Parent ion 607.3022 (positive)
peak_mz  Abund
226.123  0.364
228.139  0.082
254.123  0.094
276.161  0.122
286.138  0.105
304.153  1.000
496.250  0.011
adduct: [2M+H]+
formula: C17H21NO4
precursor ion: C34H43N2O8+
fragments: 304.153 C17H22NO4+, 276.161 C16H22NO3+, 228.139 C15H18NO+, 226.123 C15H16NO+
smiles: COCC1(C(=O)O)CCCN(C(=O)C2Cc3ccccc32)C1
instrument: Bruker timsTOF Pro 2
collision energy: 40 eV
ccs: 227.5
